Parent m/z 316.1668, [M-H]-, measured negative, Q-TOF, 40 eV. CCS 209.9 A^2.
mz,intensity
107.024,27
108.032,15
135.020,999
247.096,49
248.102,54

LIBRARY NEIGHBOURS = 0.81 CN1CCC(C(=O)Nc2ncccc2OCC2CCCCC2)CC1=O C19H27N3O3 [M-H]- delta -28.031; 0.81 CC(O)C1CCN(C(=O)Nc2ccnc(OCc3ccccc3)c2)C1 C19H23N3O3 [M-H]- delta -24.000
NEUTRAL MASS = 317.1739
FORMULA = C17H23N3O3
SMILES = CC1CC(=O)NC(C(=O)Nc2ccc(OC3CCCC3)nc2)C1
